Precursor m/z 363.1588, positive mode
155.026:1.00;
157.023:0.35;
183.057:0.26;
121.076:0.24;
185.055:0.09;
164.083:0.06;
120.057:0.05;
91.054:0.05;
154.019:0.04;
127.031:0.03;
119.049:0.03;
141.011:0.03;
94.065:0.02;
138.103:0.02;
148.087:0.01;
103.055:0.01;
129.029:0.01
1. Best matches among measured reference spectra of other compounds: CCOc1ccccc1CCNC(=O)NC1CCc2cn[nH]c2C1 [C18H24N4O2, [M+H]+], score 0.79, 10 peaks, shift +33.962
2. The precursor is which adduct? [M+H]+
3. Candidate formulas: C18H23ClN4O2 (+1.6 ppm), C18H22F4O3 (+2.8 ppm), C16H24F6S (+3.4 ppm), C14H21F3N6S (+4.1 ppm), C14H19ClN10 (+9.0 ppm); 86 CHNOPSFCl formulas within 10 ppm
4. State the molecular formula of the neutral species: C18H23ClN4O2
5. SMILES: CCOc1ccc(Cl)cc1CCNC(=O)NC1CCc2[nH]ncc2C1
6. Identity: 1-[2-(5-chloro-2-ethoxyphenyl)ethyl]-3-(4,5,6,7-tetrahydro-1H-indazol-5-yl)urea
7. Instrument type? Bruker timsTOF Pro 2
8. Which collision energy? 40 eV
9. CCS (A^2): 183.9
